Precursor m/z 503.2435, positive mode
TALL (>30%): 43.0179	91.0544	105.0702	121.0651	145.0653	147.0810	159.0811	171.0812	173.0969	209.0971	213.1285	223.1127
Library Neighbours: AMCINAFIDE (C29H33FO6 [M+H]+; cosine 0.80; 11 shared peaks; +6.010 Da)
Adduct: [M+H]+
Candidate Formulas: C16H35F5N6O4S (+0.3 ppm), C28H35FO7 (-0.9 ppm), C21H41ClF2N4OS2 (-3.2 ppm); 131 CHNOPSFCl formulas within 5 ppm
Formula: C28H35FO7
Rdbe: 11
Smiles: CC(=O)OCC(=O)C12OC3(CCCC3)OC1CC1C3CCC4=CC(=O)C=CC4(C)C3(F)C(O)CC12C
Name: amcinonide
Instrument: Orbitrap ID-X
Collision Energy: 60% (normalized)
